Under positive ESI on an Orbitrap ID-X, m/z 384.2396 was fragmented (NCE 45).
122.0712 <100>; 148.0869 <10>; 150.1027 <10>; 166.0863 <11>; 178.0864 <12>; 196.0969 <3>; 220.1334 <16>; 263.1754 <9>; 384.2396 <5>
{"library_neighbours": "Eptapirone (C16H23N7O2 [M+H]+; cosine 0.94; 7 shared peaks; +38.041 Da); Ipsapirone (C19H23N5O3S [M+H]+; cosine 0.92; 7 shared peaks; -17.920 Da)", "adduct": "[M+H]+", "neutral_mass": "383.2321", "candidate_formulas": "C21H29N5O2 (+0.5 ppm), C18H38FNO2S2 (-1.2 ppm), C17H37NO6S (-4.8 ppm); 18 CHNOPSFCl formulas within 5 ppm", "formula": "C21H29N5O2", "smiles": "O=C1C2C3CCC(C3)C2C(=O)N1CCCCN1CCN(c2ncccn2)CC1", "name": "Tandospirone"}
